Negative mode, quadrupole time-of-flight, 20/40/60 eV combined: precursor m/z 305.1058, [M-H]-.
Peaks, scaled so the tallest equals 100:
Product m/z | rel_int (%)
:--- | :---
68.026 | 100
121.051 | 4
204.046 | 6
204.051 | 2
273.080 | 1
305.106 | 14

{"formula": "C14H15FN4O3", "groups": "ester, amide, methoxy, benzene ring, aryl fluoride", "smiles": "COC(=O)C(NC(=O)C(C)n1cncn1)c1ccccc1F"}
